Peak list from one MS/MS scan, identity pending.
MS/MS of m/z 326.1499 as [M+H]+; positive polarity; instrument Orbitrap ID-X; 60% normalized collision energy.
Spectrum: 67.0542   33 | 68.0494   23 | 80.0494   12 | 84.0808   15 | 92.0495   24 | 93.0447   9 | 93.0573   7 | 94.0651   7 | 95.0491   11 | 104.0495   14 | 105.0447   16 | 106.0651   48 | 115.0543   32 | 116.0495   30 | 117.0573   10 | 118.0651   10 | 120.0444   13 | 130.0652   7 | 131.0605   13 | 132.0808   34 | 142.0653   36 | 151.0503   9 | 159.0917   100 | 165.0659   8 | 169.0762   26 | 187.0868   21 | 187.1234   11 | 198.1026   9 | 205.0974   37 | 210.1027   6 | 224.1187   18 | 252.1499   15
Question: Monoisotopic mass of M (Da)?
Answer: 325.1426
Question: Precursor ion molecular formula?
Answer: C18H20N3O3+
Question: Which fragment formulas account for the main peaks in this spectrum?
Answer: 205.0974 C11H13N2O2+, 159.0917 C10H11N2+, 142.0653 C10H8N+, 132.0808 C9H10N+, 106.0651 C7H8N+
Question: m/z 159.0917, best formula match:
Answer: C10H11N2+
Question: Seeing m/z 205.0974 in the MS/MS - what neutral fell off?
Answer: C7H7NO
Question: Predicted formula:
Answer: C18H19N3O3
Question: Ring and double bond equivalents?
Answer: 11
Question: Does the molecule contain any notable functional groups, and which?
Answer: carboxylic acid; amide; benzene ring; pyridine; piperidine
Question: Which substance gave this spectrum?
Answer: 6-[3-(phenylcarbamoyl)piperidin-1-yl]pyridine-2-carboxylic acid
Question: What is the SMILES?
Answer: O=C(O)c1cccc(N2CCCC(C(=O)Nc3ccccc3)C2)n1
